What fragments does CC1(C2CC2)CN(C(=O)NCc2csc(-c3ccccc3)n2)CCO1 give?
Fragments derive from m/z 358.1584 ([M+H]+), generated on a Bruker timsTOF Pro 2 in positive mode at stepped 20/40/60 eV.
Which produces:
> 70.996(45)
> 100.076(23) [C5H10NO+]
> 104.050(76) [C7H6N+]
> 142.123(287) [C8H16NO+]
> 168.103(22) [C9H14NO2+]
> 174.038(1000) [C10H8NS+]
> 217.044(903) [C11H9N2OS+]
> 358.159(401) [C19H24N3O2S+]
Collision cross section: 187.4
